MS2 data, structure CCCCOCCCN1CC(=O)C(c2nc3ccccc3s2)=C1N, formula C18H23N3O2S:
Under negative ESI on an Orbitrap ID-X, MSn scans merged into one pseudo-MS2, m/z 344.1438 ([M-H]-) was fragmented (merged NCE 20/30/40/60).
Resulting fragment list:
**LARGE [>30%]** 173.0169 [C9H5N2S-] 230.0381 [C11H8N3OS-] 270.0690 344.1414 [C18H22N3O2S-]
**MEDIUM [5-30%]** 41.9982 65.0142 [C3HN2-] 71.0495 [C4H7O-] 95.9784 134.0064 [C7H4NS-] 148.0220 149.0172 172.0091 [C9H4N2S-] 187.0326 [C10H7N2S-]
**SMALL [<5%]** 41.0142 52.0189 [C3H2N-] 229.0304
